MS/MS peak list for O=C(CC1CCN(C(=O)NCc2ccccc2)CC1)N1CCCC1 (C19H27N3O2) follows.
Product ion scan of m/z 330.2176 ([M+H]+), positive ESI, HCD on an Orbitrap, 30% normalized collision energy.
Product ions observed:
mz,intensity,formula
223.144,999,C12H19N2O2+
197.165,43,C11H21N2O+
180.138,113,C11H18NO+
126.091,126,C7H12NO+
98.060,147,C5H8NO+
91.054,40,C7H7+
72.081,92,C4H10N+
